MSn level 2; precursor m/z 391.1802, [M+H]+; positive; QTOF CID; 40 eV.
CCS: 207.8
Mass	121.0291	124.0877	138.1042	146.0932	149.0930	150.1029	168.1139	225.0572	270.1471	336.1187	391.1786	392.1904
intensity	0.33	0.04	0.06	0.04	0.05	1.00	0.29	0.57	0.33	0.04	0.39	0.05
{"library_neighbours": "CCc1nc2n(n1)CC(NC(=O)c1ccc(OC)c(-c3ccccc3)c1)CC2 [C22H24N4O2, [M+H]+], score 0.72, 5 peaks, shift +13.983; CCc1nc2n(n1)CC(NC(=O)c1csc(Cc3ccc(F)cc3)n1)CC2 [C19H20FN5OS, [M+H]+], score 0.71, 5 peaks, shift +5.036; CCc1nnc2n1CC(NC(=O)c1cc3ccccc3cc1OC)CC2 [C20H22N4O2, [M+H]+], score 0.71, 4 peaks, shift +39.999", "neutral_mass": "390.1726", "candidate_formulas": "C19H26N4O3S (+0.9 ppm), C16H30ClF3N2OS (+2.5 ppm), C18H25F3N2O4 (-9.5 ppm); 104 CHNOPSFCl formulas within 10 ppm", "formula": "C19H26N4O3S", "precursor_ion": "C19H27N4O3S+", "fragments": "225.0572 C11H13O3S+, 150.1029 C8H12N3+, 124.0877 C6H10N3+", "rdbe": "9", "groups": "amide; sulfone; benzene ring", "smiles": "CCCCS(=O)(=O)c1ccc(C(=O)NC2CCc3nc(CC)nn3C2)cc1", "name": "4-(butane-1-sulfonyl)-N-{2-ethyl-5H,6H,7H,8H-[1,2,4]triazolo[1,5-a]pyridin-6-yl}benzamide"}
